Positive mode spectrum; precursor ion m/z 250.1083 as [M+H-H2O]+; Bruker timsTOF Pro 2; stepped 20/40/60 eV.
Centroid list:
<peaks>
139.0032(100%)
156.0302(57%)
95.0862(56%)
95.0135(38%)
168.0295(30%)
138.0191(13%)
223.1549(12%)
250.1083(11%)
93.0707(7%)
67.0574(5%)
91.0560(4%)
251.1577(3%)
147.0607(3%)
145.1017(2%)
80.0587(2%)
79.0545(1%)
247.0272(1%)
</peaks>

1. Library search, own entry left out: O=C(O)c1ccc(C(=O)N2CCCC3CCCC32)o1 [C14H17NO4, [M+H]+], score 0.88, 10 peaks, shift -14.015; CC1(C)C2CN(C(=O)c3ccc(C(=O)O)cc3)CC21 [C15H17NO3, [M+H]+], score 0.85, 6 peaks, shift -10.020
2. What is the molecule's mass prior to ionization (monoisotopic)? 267.1107
3. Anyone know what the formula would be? C13H17NO5
4. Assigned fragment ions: 168.0295 C7H6NO4+; 156.0302 C6H6NO4+; 139.0032 C6H3O4+; 95.0862 C7H11+; 95.0135 C5H3O2+
5. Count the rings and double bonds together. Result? 6
6. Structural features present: carboxylic acid, amide, alcohol, furan
7. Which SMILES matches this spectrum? C(NC(=O)c1ccc(C(=O)O)o1)C1CCCCC1O
